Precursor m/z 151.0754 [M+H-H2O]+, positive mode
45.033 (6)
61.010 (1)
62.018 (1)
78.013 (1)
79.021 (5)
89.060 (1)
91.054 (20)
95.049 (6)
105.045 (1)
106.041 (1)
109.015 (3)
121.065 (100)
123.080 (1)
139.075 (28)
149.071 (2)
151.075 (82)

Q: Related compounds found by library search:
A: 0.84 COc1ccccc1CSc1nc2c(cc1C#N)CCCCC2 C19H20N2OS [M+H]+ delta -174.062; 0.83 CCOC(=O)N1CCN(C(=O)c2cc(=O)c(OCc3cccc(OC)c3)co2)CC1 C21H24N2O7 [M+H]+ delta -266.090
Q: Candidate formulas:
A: C9H12O3 (+0.3 ppm), C7H14F2S (+1.5 ppm)
Q: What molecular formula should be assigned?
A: C9H12O3
Q: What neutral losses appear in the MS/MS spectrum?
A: CH2O (formaldehyde) to 121.065
Q: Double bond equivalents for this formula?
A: 4
Q: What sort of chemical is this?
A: Benzene and substituted derivatives / Methoxybenzenes
Q: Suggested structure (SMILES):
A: COc1ccc(CO)c(OC)c1
Q: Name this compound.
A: 2,4-Dimethoxybenzyl alcohol
Q: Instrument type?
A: Orbitrap ID-X
Q: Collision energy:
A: NCE 20
